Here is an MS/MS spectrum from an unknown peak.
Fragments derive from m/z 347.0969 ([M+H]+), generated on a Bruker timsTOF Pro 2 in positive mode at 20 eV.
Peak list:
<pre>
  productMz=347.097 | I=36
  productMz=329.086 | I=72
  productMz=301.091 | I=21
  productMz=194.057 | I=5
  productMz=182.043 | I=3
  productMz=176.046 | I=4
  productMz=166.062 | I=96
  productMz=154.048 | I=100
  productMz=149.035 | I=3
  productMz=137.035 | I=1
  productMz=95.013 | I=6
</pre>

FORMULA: C13H13F3N4O4
SMILES: CC(C)(NC(=O)C(F)(F)F)C(=O)NCc1noc(-c2ccco2)n1
NAME: N-{[5-(furan-2-yl)-1,2,4-oxadiazol-3-yl]methyl}-2-methyl-2-(2,2,2-trifluoroacetamido)propanamide
